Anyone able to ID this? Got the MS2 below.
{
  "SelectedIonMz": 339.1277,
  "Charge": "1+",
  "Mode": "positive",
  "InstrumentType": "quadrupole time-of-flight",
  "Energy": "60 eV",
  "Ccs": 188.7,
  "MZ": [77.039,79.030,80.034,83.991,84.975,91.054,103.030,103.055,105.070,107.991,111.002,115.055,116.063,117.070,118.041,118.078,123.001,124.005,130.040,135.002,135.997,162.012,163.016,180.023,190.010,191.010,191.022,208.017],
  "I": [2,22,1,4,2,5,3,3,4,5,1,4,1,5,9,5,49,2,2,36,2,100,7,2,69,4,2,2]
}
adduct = [M+H]+
formula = C18H18N4OS
groups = amide; benzene ring; thiazole
smiles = CC(C)(C)c1ccc(NC(=O)c2csc(-c3cnccn3)n2)cc1
